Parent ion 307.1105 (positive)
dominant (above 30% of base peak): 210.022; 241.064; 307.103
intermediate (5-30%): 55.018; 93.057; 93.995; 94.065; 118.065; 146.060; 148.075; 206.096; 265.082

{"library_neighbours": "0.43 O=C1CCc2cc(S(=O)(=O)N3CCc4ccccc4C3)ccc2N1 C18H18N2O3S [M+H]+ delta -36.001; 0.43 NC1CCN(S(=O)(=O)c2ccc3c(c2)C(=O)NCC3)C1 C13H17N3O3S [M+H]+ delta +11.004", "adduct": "[M+H]+", "candidate_formulas": "C10H19ClN6OS (+0.9 ppm), C15H18N2O3S (-1.9 ppm), C9H21Cl2FN4O2 (+2.2 ppm); 29 CHNOPSFCl formulas within 5 ppm", "formula": "C15H18N2O3S", "precursor_ion": "C15H19N2O3S+", "smiles": "CNS(=O)(=O)c1ccc(NC(=O)C2CC3C=CC2C3)cc1", "instrument": "Orbitrap ID-X", "collision_energy": "NCE 20/30/60 merged"}
